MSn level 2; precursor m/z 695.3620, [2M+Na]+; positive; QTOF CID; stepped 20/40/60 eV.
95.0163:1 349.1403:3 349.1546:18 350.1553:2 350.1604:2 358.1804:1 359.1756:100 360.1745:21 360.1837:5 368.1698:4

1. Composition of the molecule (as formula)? C18H25FN2O3
